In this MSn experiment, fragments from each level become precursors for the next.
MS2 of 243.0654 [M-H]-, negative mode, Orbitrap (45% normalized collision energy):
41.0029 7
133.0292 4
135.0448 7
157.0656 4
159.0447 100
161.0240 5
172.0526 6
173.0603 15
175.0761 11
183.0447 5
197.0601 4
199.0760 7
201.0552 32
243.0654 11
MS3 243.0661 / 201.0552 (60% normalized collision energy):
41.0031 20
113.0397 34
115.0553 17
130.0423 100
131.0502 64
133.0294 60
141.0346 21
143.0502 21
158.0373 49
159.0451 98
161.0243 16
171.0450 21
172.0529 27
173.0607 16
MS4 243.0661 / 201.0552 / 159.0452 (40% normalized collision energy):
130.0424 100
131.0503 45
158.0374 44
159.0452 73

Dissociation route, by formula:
C14H11O4-, minus C2H2O gives C12H9O3-, minus C2H2O gives C10H7O2-
1. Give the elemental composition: C14H12O4
2. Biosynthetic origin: Shikimates and Phenylpropanoids / Stilbenoids / Monomeric stilbenes
3. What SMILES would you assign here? Oc1cc(O)cc(C=Cc2ccc(O)c(O)c2)c1
4. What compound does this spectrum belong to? piceatannol
5. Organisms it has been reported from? Rheum rhaponticum, Rheum rhabarbarum, Vitis vinifera and 30 more
